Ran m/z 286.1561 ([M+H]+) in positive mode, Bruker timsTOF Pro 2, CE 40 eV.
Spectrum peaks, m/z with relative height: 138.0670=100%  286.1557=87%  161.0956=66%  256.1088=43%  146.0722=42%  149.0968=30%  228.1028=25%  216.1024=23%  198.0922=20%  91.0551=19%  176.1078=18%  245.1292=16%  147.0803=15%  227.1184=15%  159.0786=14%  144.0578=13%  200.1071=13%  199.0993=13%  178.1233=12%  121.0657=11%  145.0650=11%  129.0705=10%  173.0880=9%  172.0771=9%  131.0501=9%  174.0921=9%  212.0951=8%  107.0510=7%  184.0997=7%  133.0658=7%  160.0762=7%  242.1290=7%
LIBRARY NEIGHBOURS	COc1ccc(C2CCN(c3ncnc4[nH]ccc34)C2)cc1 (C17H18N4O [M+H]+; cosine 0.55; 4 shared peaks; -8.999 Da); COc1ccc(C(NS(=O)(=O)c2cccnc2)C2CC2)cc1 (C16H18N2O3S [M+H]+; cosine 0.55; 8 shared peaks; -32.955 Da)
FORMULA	C16H19N3O2
DIAGNOSTIC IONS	121.0657 = methoxybenzyl, 91.0551 = benzyl/tropylium
SMILES	COc1ccc2c(c1)CCN(c1cc(O)nc(C)n1)CC2
